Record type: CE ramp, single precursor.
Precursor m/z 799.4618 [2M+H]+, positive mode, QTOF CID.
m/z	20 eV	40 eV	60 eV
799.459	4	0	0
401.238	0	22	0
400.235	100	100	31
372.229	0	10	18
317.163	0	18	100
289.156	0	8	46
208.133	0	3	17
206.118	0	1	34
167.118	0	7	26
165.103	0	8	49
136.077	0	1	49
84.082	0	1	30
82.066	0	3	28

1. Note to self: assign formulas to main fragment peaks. 400.235 C21H30N5O3+, 208.133 C12H18NO2+, 206.118 C12H16NO2+, 84.082 C5H10N+, 82.066 C5H8N+
2. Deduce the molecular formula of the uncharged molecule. C21H29N5O3
3. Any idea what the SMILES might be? COc1cc(OC)cc(C2CCN(C(=O)c3nnn(C4CCNCC4)c3C)C2)c1
